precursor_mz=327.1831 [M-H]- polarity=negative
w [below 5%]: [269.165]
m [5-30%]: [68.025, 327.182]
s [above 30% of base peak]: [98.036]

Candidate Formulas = C18H24N4O2 (+1.4 ppm), C11H21FN10O (+6.1 ppm), C11H29N4O5P (+8.6 ppm); 30 CHNOPSFCl formulas within 10 ppm
Formula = C18H24N4O2
Fragments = 98.036 C3H4N3O-; 68.025 C2H2N3-
Groups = amide, alcohol, benzene ring
Smiles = Cc1cccc(C(=O)NC2CCCCC2n2cc(CO)nn2)c1C
Instrument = Bruker timsTOF Pro 2
Collision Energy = stepped 20/40/60 eV
Ccs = 183.6
